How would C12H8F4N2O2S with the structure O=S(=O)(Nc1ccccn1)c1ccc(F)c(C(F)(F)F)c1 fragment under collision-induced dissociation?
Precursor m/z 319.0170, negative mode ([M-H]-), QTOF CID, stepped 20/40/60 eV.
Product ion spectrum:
{319.0175|100; 255.0558|65; 253.0400|2; 228.0445|3; 195.0370|2; 178.0289|11; 93.0462|16; 91.0306|4}
Ion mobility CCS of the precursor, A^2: 159.2
